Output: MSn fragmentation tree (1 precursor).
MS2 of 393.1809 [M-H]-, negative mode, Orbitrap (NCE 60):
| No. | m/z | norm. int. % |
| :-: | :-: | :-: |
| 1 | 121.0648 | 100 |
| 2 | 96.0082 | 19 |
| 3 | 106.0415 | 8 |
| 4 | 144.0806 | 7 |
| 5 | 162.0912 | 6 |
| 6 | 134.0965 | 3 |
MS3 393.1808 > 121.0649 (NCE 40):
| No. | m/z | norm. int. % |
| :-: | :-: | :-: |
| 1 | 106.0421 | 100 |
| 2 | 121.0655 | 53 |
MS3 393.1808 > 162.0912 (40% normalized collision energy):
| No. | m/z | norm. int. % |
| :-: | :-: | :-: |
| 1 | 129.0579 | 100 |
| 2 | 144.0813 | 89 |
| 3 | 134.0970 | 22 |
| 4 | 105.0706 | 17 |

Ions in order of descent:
C23H25N2O4- -(C15H16N2O3)-> C8H9O-
C23H25N2O4- -(C13H13NO3)-> C10H12NO-
- Provide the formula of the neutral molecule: C23H26N2O4
- Report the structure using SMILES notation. CCOC(=O)C(Cc1c[nH]c2ccccc12)NC(=O)COc1ccc(CC)cc1
